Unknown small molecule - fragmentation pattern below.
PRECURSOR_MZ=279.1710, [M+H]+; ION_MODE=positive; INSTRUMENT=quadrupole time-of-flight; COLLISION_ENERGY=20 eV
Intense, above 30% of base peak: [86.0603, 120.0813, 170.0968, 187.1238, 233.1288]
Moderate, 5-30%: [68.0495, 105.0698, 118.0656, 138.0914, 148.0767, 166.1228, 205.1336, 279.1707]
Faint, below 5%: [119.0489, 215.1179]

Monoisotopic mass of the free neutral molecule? 278.1630. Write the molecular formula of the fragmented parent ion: C15H23N2O3+. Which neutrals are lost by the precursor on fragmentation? C2H6O (ethanol) to 233.1288. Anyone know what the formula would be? C15H22N2O3. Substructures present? amide; alcohol; secondary amine; benzene ring; pyrrolidine. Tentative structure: c1(CNC(=O)C2CC(O)CN2)ccccc1COCC.
